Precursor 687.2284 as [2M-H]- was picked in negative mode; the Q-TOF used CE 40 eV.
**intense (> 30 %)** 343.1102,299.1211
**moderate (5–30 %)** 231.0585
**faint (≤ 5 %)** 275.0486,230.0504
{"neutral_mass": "344.1172", "formula": "C18H17FN2O4", "fragments": "343.1102 C18H16FN2O4-"}
